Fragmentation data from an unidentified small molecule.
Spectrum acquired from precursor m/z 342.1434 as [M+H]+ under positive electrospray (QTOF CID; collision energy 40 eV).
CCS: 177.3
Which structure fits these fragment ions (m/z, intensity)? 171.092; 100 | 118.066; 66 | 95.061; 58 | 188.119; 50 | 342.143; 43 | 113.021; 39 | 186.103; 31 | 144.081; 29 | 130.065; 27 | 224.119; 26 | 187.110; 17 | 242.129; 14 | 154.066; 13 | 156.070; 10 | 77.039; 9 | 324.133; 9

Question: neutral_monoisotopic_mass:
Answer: 341.1351
Question: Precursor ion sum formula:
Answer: C16H19F3N3O2+
Question: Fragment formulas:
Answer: 188.119 C11H14N3+, 113.021 C3H4F3O+, 95.061 C5H7N2+
Question: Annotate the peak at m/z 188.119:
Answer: C11H14N3+
Question: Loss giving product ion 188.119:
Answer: C5H5F3O2
Question: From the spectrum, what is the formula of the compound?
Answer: C16H18F3N3O2
Question: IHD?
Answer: 8
Question: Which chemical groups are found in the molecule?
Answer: amide; benzene ring; pyrazole; trifluoromethyl
Question: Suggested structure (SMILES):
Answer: Cc1nn(-c2ccccc2)c(C)c1NC(=O)CCOCC(F)(F)F
